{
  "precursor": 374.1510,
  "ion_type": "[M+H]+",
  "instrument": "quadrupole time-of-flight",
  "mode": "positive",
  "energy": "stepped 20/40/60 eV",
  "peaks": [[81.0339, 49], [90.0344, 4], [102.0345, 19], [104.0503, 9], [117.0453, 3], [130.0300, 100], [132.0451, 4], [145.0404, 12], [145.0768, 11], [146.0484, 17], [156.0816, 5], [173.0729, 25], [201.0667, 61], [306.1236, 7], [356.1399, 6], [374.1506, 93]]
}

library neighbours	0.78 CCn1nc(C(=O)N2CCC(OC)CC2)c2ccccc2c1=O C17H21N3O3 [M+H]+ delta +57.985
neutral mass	373.1426
formula	C22H19N3O3
precursor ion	C22H20N3O3+
groups	amide, benzene ring, furan
smiles	c12ccccc1c(=O)n(CC)nc2C(=O)N(Cc1ccco1)c1ccccc1
